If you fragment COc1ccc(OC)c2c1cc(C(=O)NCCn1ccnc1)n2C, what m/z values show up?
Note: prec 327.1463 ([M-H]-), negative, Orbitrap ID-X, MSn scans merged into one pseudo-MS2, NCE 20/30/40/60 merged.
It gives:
    m/z (Th)    Abundance
     44.9980           28
     67.0295          100
    160.0400           49
    190.0869           24
    327.1461           51
